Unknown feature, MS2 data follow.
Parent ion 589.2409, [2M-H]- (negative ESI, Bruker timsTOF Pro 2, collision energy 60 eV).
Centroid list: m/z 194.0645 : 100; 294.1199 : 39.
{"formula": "C15H21NO3S", "rdbe": "6", "groups": "carboxylic acid, amide, thioether, benzene ring", "smiles": "CCSCc1ccc(C(=O)NCC(C)(C)C(=O)O)cc1"}
